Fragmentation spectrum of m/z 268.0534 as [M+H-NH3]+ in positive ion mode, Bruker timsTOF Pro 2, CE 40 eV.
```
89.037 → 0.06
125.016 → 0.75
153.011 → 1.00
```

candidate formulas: C13H14ClFN2O2 (-0.4 ppm), C9H15F2N2O4P (-3.8 ppm), C11H13FN4O2S (-5.8 ppm), C14H17FOS2 (+7.7 ppm), C19H9FN2 (-8.1 ppm); 37 CHNOPSFCl formulas within 10 ppm
formula: C13H14ClFN2O2
fragments: 153.011 C8H6ClO+; 89.037 C7H5+
smiles: Cc1cc(Cl)ccc1C(=O)N1CC(F)CC1C(N)=O
name: (2S,4R)-1-(4-chloro-2-methylbenzoyl)-4-fluoropyrrolidine-2-carboxamide
